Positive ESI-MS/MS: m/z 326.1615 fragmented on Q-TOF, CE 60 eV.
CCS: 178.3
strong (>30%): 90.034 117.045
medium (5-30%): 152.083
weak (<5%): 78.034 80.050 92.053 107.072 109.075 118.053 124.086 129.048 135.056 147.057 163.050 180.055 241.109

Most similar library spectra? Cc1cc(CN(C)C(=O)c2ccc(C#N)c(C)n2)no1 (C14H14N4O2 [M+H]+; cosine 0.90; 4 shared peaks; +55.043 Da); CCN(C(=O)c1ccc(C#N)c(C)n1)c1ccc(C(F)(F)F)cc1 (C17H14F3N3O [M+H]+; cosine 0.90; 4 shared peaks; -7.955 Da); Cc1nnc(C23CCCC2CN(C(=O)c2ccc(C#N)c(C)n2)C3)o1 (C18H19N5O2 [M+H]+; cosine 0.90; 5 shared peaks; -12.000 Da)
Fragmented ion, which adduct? [M+H]+
Neutral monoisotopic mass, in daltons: 325.1539
Based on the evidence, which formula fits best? C17H19N5O2
Looking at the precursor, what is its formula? C17H20N5O2+
Molecular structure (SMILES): CCc1nc(C2CCCN(C(=O)c3ccc(C#N)c(C)n3)C2)no1
